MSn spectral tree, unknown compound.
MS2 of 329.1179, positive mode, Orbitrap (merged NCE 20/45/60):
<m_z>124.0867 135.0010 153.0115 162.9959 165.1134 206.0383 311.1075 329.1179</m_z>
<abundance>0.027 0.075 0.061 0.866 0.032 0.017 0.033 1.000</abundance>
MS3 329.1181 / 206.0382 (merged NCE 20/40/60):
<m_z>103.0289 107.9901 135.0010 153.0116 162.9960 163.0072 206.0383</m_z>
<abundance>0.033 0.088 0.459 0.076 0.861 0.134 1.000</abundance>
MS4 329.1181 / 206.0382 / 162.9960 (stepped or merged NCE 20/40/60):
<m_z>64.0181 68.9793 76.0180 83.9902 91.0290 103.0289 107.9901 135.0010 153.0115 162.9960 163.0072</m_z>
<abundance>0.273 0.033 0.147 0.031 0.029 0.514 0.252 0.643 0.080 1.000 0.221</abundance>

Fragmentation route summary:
C15H17N6OS+, minus C6H9N3 gives C9H8N3OS+, minus C2H5N gives C7H3N2OS+
- Adduct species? [M+H]+
- Which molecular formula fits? C15H16N6OS
- Structure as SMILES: Cn1ccnc1N1CCN(C(=O)c2ccc3nsnc3c2)CC1
